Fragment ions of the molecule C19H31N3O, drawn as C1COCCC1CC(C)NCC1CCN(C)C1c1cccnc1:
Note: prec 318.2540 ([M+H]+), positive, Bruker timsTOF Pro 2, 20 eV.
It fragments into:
Product m/z:
318.254 163.124 175.124 156.139 237.197 120.082 132.081 287.211
Relative intensity:
100 58 27 23 4 3 3 2
label:
[C19H32N3O+] [C10H15N2+] [C11H15N2+] [C9H18NO+] [C14H25N2O+] [C8H10N+] [C9H10N+] [C18H27N2O+]
CCS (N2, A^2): 181.9
